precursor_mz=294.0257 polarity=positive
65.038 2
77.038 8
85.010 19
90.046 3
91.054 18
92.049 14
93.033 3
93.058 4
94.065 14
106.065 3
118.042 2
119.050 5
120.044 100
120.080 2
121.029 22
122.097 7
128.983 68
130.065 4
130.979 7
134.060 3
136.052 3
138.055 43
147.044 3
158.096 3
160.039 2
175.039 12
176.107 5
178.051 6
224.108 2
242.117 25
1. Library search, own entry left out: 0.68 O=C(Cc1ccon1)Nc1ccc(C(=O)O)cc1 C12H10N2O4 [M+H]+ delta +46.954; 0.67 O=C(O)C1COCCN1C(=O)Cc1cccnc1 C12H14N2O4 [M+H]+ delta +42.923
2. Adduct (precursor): [M+H]+
3. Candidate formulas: C13H11NO3S2 (+1.3 ppm), C7H17Cl2N3OS2 (-2.0 ppm), C13H6ClF2N3O (+5.7 ppm), C10H10ClF2N3OS (-5.8 ppm); 54 CHNOPSFCl formulas within 10 ppm
4. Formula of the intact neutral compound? C13H11NO3S2
5. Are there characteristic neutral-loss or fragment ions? 77.038 = phenyl
6. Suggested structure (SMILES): O=C(CSc1cccs1)Nc1ccc(C(=O)O)cc1
7. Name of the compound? 4-[2-(thiophen-2-ylsulfanyl)acetamido]benzoic acid
8. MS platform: Bruker timsTOF Pro 2
9. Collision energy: stepped 20/40/60 eV
10. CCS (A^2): 166.5
